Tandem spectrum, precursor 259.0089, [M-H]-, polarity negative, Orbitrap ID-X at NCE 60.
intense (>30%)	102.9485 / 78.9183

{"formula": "C9H13BrN2O2", "name": "2-[(5-bromo-6-methylpyridin-2-yl)amino]propane-1,3-diol", "smiles": "Cc1nc(NC(CO)CO)ccc1Br"}
